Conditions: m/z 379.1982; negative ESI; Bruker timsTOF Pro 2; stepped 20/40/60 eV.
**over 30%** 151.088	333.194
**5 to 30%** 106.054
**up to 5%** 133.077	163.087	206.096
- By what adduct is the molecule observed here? [M+HCOO]-
- Calc. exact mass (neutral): 334.2005
- Molecular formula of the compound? C17H26N4O3
- Formula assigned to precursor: C18H27N4O5-
- What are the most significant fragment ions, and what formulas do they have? 333.194 C17H25N4O3-; 163.087 C9H11N2O-; 151.088 C8H11N2O-; 106.054 C6H6N2-
- SMILES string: C1COC(c2cn[nH]c2)C(CNC(=O)N2CCC3CCC(O)C32)C1
